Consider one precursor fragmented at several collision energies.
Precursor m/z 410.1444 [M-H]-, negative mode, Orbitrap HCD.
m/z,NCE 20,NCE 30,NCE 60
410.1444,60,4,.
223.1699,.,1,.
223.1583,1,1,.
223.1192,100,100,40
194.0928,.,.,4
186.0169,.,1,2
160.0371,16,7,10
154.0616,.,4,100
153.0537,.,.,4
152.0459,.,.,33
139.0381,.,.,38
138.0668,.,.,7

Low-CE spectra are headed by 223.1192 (C10H15N4O2-); high-CE spectra are headed by 154.0616 (C6H8N3O2-).
formula	C18H20F3N5O3
smiles	COc1cc(N2CCN(C(=O)Nc3cccc(C(F)(F)F)c3)CC2)nc(OC)n1
